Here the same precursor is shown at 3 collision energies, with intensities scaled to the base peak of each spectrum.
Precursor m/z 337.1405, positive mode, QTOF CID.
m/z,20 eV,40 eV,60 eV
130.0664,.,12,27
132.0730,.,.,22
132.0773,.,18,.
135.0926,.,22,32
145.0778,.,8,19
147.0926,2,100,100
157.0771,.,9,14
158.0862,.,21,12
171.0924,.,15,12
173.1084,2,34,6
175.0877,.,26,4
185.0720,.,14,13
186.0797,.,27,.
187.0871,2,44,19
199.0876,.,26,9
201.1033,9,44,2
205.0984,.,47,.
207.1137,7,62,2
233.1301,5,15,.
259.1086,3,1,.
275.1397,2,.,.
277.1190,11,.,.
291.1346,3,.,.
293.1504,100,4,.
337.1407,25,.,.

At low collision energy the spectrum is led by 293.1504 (C15H21N2O4+); at high energy, 147.0926 (C9H11N2+) takes over.
What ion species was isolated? [M+H]+. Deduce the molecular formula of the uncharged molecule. C16H20N2O6. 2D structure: COCC(=O)N1CCc2c(NC(=O)C(C)(OC)C(=O)O)cccc21.
